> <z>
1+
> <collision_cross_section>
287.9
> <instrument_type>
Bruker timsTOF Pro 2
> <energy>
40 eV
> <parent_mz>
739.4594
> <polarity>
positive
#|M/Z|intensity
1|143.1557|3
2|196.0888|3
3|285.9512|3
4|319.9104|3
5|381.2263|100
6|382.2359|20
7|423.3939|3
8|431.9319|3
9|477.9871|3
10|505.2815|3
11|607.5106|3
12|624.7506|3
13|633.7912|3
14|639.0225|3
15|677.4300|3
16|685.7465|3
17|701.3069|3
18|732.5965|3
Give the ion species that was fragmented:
[2M+Na]+
What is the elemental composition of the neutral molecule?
C20H30N4O2
What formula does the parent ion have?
C40H60N8NaO4+
Top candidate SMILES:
CC1(CC(=O)NC2CCN(C(=O)c3c[nH]c(C4CC4)n3)CC2(C)C)CC1
